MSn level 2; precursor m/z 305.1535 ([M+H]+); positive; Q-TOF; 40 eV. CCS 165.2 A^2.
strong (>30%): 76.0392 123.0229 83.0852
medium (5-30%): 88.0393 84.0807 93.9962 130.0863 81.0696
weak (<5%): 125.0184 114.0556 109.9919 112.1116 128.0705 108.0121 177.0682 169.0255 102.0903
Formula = C13H24N2O4S
Name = 2-{[cyclohexyl(methyl)sulfamoyl](cyclopropylmethyl)amino}acetic acid
Smiles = CN(C1CCCCC1)S(=O)(=O)N(CC(=O)O)CC1CC1
